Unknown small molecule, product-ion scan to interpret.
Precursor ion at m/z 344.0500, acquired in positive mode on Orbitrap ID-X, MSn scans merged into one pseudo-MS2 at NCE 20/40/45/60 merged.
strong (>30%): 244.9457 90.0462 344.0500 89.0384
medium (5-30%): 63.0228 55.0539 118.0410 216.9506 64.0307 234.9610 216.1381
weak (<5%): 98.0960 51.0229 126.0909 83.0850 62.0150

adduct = [M+H]+
formula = C14H18INO
name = 1-(3-iodo-4-methylbenzoyl)azepane
smiles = c1cc(C)c(I)cc1C(=O)N1CCCCCC1
